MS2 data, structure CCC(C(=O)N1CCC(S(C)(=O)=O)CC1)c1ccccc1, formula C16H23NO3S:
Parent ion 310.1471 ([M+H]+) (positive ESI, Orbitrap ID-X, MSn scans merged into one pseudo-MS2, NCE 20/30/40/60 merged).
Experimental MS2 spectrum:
#|mass|Int.|label
1|55.054|221|C4H7+
2|56.049|133|C3H6N+
3|65.038|257|C5H5+
4|84.081|375|C5H10N+
5|91.054|1000|C7H7+
6|119.085|547|C9H11+
7|164.074|650|C6H14NO2S+
8|310.147|201|C16H24NO3S+
